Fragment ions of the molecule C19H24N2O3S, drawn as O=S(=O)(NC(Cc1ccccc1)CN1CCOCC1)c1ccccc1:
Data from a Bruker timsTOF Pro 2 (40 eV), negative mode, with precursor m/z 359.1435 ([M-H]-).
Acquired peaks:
mass=91.0559, height=7.4; mass=141.0010, height=65.3; mass=156.0116, height=22.5; mass=182.0280, height=15.1; mass=194.0153, height=2.1; mass=209.0396, height=5.7; mass=267.0818, height=100.0.
